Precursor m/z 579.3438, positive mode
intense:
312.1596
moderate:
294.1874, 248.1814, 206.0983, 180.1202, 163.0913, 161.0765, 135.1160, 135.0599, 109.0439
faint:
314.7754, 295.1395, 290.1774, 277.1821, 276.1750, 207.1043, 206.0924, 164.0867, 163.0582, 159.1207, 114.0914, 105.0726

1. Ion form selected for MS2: [2M+H]+
2. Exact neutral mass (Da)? 289.1678
3. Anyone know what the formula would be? C17H23NO3
4. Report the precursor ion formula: C34H47N2O6+
5. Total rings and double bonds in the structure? 7
6. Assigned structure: COCc1ccc(C(=O)NC23CC4CC(CC(C4)C2)C3)o1
7. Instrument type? Bruker timsTOF Pro 2
8. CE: 60 eV
9. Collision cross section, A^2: 248.0
